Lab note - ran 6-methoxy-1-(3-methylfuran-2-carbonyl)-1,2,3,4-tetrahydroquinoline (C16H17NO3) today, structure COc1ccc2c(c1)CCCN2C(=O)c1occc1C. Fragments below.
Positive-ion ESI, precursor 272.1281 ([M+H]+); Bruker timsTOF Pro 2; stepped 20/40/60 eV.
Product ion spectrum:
81.034, 33
109.029, 1000
118.066, 36
119.073, 34
130.066, 84
131.073, 64
132.045, 33
146.061, 20
147.069, 77
148.076, 168
162.056, 64
162.092, 459
190.087, 105
272.129, 502
